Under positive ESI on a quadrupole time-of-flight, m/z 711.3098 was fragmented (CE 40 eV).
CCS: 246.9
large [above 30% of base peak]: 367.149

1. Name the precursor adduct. [2M+Na]+
2. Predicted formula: C16H20N6O3
